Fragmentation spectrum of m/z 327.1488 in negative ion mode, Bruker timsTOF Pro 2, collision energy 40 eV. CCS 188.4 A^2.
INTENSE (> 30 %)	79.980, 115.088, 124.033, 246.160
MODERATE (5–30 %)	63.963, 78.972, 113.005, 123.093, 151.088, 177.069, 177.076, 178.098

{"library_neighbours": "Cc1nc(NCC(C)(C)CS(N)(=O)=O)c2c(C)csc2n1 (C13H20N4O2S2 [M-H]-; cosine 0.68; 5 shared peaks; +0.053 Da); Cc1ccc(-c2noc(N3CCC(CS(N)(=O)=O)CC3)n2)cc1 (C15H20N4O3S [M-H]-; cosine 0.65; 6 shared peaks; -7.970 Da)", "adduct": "[M-H]-", "formula": "C14H24N4O3S", "fragments": "246.160 C14H20N3O-, 178.098 C9H12N3O-, 177.069 C6H13N2O2S-, 79.980 H2NO2S-, 63.963 O2S-", "rdbe": "5", "smiles": "CC(C)Cc1cc(C(=O)N2CCCC(CS(N)(=O)=O)C2)[nH]n1"}
